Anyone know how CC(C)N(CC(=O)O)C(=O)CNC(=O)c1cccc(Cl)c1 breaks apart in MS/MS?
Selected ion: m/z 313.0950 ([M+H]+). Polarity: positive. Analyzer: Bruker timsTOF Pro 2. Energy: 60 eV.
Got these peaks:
Large, > 30 %: 111.000 [C6H4Cl+], 138.995 [C7H4ClO+]
Medium, 5–30 %: 75.024 [C6H3+]
Small, ≤ 5 %: 147.046
